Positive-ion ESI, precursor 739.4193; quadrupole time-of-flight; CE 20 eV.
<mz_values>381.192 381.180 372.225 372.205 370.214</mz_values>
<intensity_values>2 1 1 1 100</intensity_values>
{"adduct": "[2M+H]+", "formula": "C21H27N3O3", "fragments": "370.214 C21H28N3O3+"}
